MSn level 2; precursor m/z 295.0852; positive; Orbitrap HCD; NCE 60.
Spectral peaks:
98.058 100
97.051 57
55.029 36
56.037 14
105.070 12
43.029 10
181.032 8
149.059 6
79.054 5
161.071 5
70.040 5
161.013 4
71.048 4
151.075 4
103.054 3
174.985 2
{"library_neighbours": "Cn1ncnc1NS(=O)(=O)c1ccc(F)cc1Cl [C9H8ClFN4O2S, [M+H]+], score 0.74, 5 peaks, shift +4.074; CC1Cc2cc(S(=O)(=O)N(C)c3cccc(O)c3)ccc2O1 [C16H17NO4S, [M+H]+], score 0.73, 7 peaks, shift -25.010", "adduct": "[M+H]+", "candidate_formulas": "C9H18ClF3N2OS (-0.4 ppm), C12H14N4O3S (-2.5 ppm), C12H20ClO4P (-2.9 ppm), C7H17F2N2O6P (-4.4 ppm); 23 CHNOPSFCl formulas within 5 ppm", "formula": "C12H14N4O3S", "rdbe": "8", "groups": "sulfonamide, benzene ring", "smiles": "Cn1nncc1NS(=O)(=O)c1ccc2c(c1)CCCO2"}
